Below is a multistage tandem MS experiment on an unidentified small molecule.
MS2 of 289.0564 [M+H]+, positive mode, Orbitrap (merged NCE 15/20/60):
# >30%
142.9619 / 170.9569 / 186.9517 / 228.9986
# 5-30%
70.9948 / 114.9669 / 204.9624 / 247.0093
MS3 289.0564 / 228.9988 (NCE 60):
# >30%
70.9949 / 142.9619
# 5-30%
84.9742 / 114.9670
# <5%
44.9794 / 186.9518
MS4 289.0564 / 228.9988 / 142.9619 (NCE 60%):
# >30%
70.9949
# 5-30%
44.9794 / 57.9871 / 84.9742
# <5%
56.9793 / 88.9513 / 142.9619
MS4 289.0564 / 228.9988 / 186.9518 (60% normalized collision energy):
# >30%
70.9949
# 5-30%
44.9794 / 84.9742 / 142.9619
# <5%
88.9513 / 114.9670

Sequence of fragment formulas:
C12H17O4S2+, minus C3H8O gives C9H9O3S2+, minus C4H6O2 gives C5H3OS2+
C12H17O4S2+, minus C3H8O gives C9H9O3S2+, minus C3H6 gives C6H3O3S2+
Candidate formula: C12H16O4S2
Structure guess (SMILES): CC(C)OC(=O)C(C(=O)OC(C)C)=C1SC=CS1
Compound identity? malotilate
